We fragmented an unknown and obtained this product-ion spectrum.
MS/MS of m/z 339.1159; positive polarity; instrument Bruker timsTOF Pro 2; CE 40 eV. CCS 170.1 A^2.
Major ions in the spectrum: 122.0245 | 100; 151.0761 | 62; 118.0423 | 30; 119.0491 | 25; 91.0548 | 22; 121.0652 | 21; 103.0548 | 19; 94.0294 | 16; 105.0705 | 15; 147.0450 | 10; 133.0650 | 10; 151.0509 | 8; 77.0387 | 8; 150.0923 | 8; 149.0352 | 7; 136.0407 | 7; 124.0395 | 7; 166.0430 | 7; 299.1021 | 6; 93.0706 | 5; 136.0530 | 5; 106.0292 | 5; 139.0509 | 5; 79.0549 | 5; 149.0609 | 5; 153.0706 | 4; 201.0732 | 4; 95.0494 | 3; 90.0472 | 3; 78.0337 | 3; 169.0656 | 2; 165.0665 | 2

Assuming [M+H]+, subtracting the adduct gives 339.1159 - 1.0073 = 338.1086 Da for the neutral.
formula_candidates=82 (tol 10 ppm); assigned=C16H16F2N2O4; error=+2.4 ppm; rdbe=9
Assigned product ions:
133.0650 C9H9O+, loss of C7H8F2N2O3
121.0652 C8H9O+, loss of C8H8F2N2O3
119.0491 C8H7O+, loss of C8H10F2N2O3
103.0548 C8H7+, loss of C8H10F2N2O4
91.0548 C7H7+, loss of C9H10F2N2O4; benzyl/tropylium
Bond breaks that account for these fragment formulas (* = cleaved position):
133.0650 *CCc1ccc(*)c(OC)c1
121.0652 *Cc1ccc(*)c(OC)c1
119.0491 *Cc1ccc(*)c(OC)c1
The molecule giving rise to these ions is COc1cc(CCNC(=O)c2ccc(=O)[nH]c2)ccc1OC(F)F (C16H16F2N2O4).
